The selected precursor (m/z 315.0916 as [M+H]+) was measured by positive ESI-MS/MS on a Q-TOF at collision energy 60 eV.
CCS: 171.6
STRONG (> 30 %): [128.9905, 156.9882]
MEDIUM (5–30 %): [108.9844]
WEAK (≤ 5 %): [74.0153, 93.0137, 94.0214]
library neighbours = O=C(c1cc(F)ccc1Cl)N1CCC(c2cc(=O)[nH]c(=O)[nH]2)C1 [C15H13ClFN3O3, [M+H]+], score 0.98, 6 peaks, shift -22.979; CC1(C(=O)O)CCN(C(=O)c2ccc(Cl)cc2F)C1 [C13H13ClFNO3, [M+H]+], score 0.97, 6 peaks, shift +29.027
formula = C14H16ClFN2O3
fragments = 128.9905 C6H3ClF+, 108.9844 C6H2Cl+
groups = carboxylic acid, amide, tertiary amine, benzene ring, piperazine, aryl fluoride, aryl chloride
smiles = CC(C(=O)O)N1CCN(C(=O)c2ccc(F)cc2Cl)CC1
